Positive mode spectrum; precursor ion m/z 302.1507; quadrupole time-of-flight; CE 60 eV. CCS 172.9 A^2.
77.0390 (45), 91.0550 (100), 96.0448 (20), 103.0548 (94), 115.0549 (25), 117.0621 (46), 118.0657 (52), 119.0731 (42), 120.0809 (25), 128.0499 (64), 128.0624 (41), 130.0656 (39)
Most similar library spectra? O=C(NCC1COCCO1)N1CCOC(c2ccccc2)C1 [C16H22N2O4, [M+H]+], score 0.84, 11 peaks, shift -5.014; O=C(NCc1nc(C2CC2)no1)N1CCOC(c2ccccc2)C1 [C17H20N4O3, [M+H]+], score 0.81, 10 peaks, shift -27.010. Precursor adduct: [M+H]+. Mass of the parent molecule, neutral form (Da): 301.1426. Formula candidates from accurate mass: C16H19N3O3 (+2.6 ppm), C12H23F3NO2P (+5.2 ppm), C13H23N3O3S (-8.6 ppm); 30 CHNOPSFCl formulas within 10 ppm. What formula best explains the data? C16H19N3O3. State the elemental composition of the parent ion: C16H20N3O3+. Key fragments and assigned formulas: 130.0656 C9H8N+, 128.0624 C10H8+, 128.0499 C9H6N+, 119.0731 C8H9N+, 118.0657 C8H8N+, 103.0548 C8H7+, 91.0550 C7H7+, 77.0390 C6H5+. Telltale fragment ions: 91.0550 = benzyl/tropylium; 77.0390 = phenyl. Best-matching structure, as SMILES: Cc1conc1CNC(=O)N1CCOC(c2ccccc2)C1.
